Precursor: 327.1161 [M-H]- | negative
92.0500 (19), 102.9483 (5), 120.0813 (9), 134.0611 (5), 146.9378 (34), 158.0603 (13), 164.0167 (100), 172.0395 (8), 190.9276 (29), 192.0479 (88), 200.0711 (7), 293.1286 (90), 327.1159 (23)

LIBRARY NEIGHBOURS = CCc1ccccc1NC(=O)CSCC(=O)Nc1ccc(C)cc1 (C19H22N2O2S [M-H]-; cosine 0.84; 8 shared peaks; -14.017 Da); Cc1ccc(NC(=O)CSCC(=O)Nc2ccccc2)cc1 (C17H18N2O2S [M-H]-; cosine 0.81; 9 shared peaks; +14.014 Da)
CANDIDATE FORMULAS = C12H23Cl2FN4O (+0.2 ppm), C10H16N8O5 (-3.0 ppm), C18H20N2O2S (-3.6 ppm), C14H16N8S (+4.6 ppm); 29 CHNOPSFCl formulas within 5 ppm
FORMULA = C18H20N2O2S
PRECURSOR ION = C18H19N2O2S-
SMILES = Cc1ccc(NC(=O)CSCC(=O)Nc2ccccc2)c(C)c1
INSTRUMENT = Orbitrap ID-X
COLLISION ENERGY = NCE 20%
